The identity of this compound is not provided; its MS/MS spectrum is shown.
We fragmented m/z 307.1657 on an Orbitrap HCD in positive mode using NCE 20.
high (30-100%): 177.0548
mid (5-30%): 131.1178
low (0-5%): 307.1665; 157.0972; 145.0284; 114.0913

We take [M+H]+, so the intact neutral weighs 307.1657 - 1.0073 = 306.1584 Da.
Candidates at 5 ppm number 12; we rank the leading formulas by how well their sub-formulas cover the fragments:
C16H22N2O4 +1.5 ppm, 100%
C9H22N8O2S -0.7 ppm, 99%
C11H23ClN6O2 +4.3 ppm, 99%
C14H24F2N2OS +2.2 ppm, 96%
With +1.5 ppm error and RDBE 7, C16H22N2O4 fits the fragments better than the alternatives.
Product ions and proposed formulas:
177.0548 C10H9O3+, loss of C6H14N2O; feruloyl acylium
131.1178 C6H15N2O+, loss of a feruloyl unit (C10H8O3)
Which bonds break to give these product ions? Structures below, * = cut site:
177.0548 *C(=O)C=Cc1ccc(O)c(OC)c1
131.1178 *NCCCCNC(C)=O
So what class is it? Hydroxycinnamic acids and derivatives
Structure: COc1cc(C=CC(=O)NCCCCNC(C)=O)ccc1O (C16H22N2O4).
